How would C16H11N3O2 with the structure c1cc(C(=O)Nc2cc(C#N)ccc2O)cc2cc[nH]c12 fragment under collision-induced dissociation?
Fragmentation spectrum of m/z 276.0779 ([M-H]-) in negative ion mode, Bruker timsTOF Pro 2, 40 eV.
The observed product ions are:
116.014 (42, C7H2NO-), 116.050 (298, C8H6N-), 132.033 (284, C7H4N2O-), 133.040 (999, C7H5N2O-), 141.046 (89, C9H5N2-), 143.025 (481, C8H3N2O-), 159.020 (971, C8H3N2O2-), 229.063 (27), 232.052 (34), 257.061 (29), 258.068 (330, C16H8N3O-), 276.078 (29, C16H10N3O2-)
CCS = 168.0
